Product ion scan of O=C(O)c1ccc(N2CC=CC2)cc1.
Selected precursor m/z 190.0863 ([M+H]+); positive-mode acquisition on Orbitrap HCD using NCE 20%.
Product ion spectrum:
strong (>30%): 172.075 [C11H10NO+] 190.086 [C11H12NO2+]
medium (5-30%): 104.049 [C7H6N+] 144.080 [C10H10N+] 146.096 [C10H12N+] 148.039 [C8H6NO2+]
weak (<5%): 118.065 [C8H8N+] 131.073 [C9H9N+] 145.088 [C10H11N+]
